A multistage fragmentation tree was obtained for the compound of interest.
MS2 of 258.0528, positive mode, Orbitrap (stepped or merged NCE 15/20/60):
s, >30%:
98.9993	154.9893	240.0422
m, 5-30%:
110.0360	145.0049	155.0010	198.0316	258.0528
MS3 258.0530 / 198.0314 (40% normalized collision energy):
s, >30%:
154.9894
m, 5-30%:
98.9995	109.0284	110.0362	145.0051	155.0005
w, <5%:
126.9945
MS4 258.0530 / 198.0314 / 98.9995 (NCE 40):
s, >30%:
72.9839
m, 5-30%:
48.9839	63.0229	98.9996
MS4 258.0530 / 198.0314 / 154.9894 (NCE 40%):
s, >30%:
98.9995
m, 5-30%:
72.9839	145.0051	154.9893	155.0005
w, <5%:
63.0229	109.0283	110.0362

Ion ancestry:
C11H13ClNO4+, minus C2H4O2 gives C9H9ClNO2+, minus C4H5NO2 gives C5H4Cl+
C11H13ClNO4+, minus C2H4O2 gives C9H9ClNO2+, minus C2H5N gives C7H4ClO2+
ADDUCT	[M+H]+
FORMULA	C11H12ClNO4
SMILES	CN(CCC(=O)O)C(=O)c1cc(O)ccc1Cl
